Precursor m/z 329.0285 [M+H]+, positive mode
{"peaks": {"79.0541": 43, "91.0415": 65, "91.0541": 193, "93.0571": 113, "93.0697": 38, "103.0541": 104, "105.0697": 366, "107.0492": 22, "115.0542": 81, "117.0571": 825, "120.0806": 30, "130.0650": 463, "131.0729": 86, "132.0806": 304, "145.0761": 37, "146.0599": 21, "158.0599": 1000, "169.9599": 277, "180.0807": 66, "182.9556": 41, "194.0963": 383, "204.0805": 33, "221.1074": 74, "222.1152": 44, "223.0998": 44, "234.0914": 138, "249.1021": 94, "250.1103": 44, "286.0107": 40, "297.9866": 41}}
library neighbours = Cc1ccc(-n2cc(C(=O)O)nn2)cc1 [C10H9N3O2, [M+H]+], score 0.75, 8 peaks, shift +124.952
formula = C16H13BrN2O
diagnostic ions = 91.0541 = benzyl/tropylium
smiles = Cc1ccc(C2C=NN(c3ccc(Br)cc3)C2=O)cc1
name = 2-(4-bromophenyl)-4-(4-methylphenyl)-2,4-dihydro-3H-pyrazol-3-one
instrument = Orbitrap ID-X
collision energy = NCE 60%
